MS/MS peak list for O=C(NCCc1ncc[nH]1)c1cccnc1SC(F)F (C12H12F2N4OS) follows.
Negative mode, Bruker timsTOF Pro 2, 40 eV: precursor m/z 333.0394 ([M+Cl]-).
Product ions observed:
110.005 4
110.072 13
136.050 4
153.013 11
247.066 100
Ion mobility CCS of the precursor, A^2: 232.0
